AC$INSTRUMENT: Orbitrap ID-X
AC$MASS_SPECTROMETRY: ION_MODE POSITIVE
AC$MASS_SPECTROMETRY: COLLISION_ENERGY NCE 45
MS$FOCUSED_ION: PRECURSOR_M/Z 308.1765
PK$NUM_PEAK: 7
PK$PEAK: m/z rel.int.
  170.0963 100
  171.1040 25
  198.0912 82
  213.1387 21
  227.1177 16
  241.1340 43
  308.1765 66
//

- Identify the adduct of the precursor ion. [M+H]+
- Determine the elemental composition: C19H21N3O
- Resolved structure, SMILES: CC(C)c1cc(C(=O)NCCn2cccc2)c2ccccc2n1
